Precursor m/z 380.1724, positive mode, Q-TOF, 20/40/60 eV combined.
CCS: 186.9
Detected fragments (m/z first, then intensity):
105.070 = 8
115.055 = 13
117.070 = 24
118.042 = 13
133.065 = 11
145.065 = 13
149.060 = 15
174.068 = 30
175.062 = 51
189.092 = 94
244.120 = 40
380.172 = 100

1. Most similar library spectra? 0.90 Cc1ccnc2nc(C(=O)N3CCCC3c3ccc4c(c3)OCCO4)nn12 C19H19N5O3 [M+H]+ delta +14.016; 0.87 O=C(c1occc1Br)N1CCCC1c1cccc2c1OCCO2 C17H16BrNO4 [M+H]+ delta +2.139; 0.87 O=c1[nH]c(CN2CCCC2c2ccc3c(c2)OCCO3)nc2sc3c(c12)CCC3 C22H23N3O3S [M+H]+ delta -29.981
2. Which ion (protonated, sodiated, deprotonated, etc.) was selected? [M+H]+
3. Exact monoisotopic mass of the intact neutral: 379.1644
4. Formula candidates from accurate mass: C20H21N5O3 (+1.8 ppm), C14H28F3NO5S (+2.9 ppm), C17H25N5O3S (-7.1 ppm), C13H26FN7OS2 (+7.1 ppm); 78 CHNOPSFCl formulas within 10 ppm
5. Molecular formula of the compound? C20H21N5O3
6. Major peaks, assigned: 244.120 C12H14N5O+; 189.092 C12H13O2+; 175.062 C8H7N4O+
7. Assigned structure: Cc1cc(C)n2nc(C(=O)N3CCCC3c3ccc4c(c3)OCCO4)nc2n1
